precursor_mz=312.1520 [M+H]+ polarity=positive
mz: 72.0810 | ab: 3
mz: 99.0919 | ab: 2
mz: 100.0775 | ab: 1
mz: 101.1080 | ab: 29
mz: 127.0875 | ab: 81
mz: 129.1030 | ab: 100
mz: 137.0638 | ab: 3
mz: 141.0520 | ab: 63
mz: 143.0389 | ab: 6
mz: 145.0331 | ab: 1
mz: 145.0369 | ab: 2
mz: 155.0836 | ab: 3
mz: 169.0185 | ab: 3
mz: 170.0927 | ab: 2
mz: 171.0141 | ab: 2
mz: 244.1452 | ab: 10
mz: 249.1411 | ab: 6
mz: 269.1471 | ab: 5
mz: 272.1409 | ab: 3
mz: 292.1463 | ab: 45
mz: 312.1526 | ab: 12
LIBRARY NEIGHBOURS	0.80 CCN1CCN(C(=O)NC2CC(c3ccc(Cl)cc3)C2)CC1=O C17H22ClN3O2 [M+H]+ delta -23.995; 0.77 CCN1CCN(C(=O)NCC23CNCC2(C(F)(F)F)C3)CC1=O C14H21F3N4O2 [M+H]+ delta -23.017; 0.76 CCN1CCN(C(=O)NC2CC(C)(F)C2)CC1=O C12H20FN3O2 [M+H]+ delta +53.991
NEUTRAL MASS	311.1445
FORMULA	C15H19F2N3O2
SMILES	CC1CN(C(=O)NCc2ccc(C(F)F)cc2)CC(=O)N1C
INSTRUMENT	Bruker timsTOF Pro 2
COLLISION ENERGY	20 eV
CCS	169.9
